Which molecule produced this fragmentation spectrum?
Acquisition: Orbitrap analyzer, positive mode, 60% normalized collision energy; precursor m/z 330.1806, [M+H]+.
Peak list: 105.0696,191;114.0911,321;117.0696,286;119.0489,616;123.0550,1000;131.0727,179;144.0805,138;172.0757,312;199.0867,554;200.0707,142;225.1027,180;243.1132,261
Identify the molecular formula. C18H23N3O3. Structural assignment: c1(CC(=O)NCCN2CCOCC2)cc(-c2ccc(C)cc2)on1.
